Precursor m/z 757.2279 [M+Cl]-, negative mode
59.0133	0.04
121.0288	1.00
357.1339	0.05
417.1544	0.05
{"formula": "C38H42O14", "smiles": "C=C1C(OC(=O)c2ccccc2)C(O)C(=O)C(C)(C)C2OC2C(C)C(=O)C2(OC(C)=O)C(C1OC(=O)c1ccccc1)C(OC(C)=O)C(C)(O)C2O", "name": "Kansuinine B", "main_family": "Euphorbiaceae", "instrument": "Orbitrap ID-X", "collision_energy": "stepped or merged NCE 15/20/60"}
